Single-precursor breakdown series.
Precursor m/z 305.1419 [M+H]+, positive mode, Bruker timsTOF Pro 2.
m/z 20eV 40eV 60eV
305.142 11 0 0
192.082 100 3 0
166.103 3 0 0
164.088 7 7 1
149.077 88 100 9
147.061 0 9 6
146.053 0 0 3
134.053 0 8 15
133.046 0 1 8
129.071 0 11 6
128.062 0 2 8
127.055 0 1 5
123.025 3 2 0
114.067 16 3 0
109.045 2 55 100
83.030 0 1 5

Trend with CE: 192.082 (C11H11FNO+) dominant early, 109.045 (C7H6F+) dominant late.
Q: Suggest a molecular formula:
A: C15H17FN4O2
Q: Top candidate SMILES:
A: Cc1nonc1CNC(=O)N1CCCC1c1cccc(F)c1
